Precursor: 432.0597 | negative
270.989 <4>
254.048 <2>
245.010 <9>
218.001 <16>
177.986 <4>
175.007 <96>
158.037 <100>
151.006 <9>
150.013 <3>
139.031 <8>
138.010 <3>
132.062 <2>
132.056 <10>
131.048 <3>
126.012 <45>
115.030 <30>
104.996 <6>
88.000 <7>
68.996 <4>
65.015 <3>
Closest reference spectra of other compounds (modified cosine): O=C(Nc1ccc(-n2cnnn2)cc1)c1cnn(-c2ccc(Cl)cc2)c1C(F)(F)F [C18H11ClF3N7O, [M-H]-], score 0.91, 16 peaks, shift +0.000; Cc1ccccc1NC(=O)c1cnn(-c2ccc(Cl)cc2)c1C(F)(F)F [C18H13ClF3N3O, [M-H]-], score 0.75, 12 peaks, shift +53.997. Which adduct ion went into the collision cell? [M-H]-. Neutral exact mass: 433.0666. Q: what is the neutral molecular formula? C18H11ClF3N7O. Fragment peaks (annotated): 270.989 C11H3ClF3N2O-, 245.010 C10H5ClF3N2-, 175.007 C9H4ClN2-, 68.996 CF3-. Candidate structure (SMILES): O=C(Nc1cccc(-n2cnnn2)c1)c1cnn(-c2ccc(Cl)cc2)c1C(F)(F)F. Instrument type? Bruker timsTOF Pro 2. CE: 60 eV. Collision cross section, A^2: 199.4.
